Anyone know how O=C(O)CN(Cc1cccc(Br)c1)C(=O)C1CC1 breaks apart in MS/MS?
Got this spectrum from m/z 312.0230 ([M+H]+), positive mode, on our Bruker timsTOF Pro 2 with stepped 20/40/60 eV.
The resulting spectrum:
69.034 56
89.039 101
90.047 148
168.965 999
197.992 159
243.997 316
266.018 20
CCS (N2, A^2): 161.6
